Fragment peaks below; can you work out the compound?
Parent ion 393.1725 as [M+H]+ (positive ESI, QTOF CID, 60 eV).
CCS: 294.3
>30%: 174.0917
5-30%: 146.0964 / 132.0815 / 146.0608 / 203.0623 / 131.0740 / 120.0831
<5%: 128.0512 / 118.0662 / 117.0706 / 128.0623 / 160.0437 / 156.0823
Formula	C22H21FN4O2
Name	1-(4-fluoro-2-methylphenyl)-N-[1-(2-oxo-1,2,3,4-tetrahydroquinolin-6-yl)ethyl]-1H-pyrazole-3-carboxamide
Smiles	Cc1cc(F)ccc1-n1ccc(C(=O)NC(C)c2ccc3c(c2)CCC(=O)N3)n1
